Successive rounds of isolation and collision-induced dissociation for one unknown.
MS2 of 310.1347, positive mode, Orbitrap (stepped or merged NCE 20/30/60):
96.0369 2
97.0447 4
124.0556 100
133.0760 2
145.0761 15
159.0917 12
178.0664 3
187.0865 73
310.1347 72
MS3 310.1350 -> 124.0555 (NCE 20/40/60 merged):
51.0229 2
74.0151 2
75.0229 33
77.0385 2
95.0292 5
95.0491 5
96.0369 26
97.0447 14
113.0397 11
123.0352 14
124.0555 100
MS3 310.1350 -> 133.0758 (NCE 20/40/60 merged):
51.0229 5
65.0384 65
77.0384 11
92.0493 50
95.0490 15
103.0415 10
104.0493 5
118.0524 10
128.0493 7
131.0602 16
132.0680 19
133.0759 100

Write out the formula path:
C18H17FN3O+ -(C11H10N2O)-> C7H7FN+
C18H17FN3O+ -(C10H8FNO)-> C8H9N2+
Which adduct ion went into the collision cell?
[M+H]+
Deduce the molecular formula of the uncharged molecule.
C18H16FN3O
Any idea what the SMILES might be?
c1(F)ccc(N2CC(c3nc4ccccc4n3C)CC2=O)cc1
